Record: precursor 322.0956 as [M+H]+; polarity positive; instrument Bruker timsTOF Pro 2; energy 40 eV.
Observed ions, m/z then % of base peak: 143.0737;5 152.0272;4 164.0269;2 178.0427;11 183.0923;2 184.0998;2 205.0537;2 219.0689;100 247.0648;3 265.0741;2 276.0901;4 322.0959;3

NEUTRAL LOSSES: CH2O2 (formic acid (or H2O + CO)) to 276.0901; C2H5NO2 (glycine) to 247.0648
FORMULA: C15H16ClN3O3
RDBE: 9
GROUPS: carboxylic acid; amide; benzene ring; pyrazole; aryl chloride
SMILES: O=C(Cc1c(C)nn(-c2ccc(Cl)cc2)c1C)NCC(=O)O
